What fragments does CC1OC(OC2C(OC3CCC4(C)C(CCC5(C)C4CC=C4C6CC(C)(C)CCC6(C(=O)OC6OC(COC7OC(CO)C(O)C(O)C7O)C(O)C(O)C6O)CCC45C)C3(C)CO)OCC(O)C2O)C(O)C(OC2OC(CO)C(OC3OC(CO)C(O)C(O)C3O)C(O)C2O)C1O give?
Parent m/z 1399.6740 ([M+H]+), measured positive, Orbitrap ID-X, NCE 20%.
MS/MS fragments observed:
85.028 (61, C4H5O2+), 97.028 (16, C5H5O2+), 111.044 (31), 127.039 (23, C6H7O3+), 129.054 (72, C6H9O3+), 145.049 (62, C6H9O4+), 147.065 (50, C6H11O4+), 163.060 (49, C6H11O5+), 207.174 (15), 237.076 (19), 243.086 (25), 255.085 (28), 259.081 (17, C11H15O7+), 273.097 (80), 279.107 (47, C11H19O8+), 295.102 (43, C11H19O9+), 309.118 (100, C12H21O9+), 325.113 (81, C12H21O10+), 437.341 (56), 455.352 (53)
